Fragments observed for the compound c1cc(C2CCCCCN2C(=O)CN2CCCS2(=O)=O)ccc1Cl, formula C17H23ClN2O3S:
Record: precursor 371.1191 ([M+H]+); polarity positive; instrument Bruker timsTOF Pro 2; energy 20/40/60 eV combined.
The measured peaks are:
strong (>30%): 134.028 [C4H8NO2S+] 371.120 [C17H24ClN2O3S+]
medium (5-30%): 125.016 179.049
weak (<5%): 151.032 191.049 210.105 [C12H17ClN+]
